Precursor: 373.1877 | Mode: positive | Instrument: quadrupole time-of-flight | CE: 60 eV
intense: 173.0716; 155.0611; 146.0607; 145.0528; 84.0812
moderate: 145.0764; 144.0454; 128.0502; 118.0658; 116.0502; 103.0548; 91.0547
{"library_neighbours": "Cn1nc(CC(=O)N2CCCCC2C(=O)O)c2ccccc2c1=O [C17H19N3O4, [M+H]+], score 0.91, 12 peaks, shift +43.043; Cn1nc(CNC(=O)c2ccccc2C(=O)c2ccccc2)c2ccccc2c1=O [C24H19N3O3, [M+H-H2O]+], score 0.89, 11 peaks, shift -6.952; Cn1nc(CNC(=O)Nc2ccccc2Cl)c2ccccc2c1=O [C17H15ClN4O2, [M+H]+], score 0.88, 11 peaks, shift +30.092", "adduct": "[M+H]+", "candidate_formulas": "C14H27F3N4O2S (-0.7 ppm), C18H32Cl2F2O (+1.6 ppm), C19H24N4O4 (+1.8 ppm), C15H31F2N2O2PS (-2.1 ppm), C17H32ClF2O2P (+2.1 ppm); 73 CHNOPSFCl formulas within 10 ppm", "formula": "C19H24N4O4", "groups": "amide; carbamate; benzene ring; piperidine", "name": "ethyl 4-[2-(3-methyl-4-oxo-3,4-dihydrophthalazin-1-yl)acetamido]piperidine-1-carboxylate", "smiles": "CCOC(=O)N1CCC(NC(=O)Cc2nn(C)c(=O)c3ccccc23)CC1"}
